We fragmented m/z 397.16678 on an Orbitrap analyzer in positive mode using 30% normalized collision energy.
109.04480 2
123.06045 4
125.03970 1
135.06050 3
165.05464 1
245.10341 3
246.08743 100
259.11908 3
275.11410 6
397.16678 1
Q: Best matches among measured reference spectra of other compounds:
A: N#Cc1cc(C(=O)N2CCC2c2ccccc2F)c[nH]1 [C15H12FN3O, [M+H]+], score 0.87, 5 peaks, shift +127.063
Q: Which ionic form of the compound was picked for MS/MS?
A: [M+H]+
Q: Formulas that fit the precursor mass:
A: C21H21FN4O3 (-0.7 ppm), C15H26ClF5N2O2 (-2.0 ppm), C15H27Cl2FN6O (-3.1 ppm), C14H18F2N10O2 (+3.2 ppm), C10H23F3N6O7 (+3.7 ppm); 61 CHNOPSFCl formulas within 5 ppm
Q: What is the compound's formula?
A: C21H21FN4O3
Q: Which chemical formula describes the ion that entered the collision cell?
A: C21H22FN4O3+
Q: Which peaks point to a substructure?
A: 109.04480 = fluorobenzyl
Q: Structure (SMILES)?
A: CCc1c(C(=O)N2CCC2c2cccc(F)c2)cnc2c1c(=O)n(C)c(=O)n2C
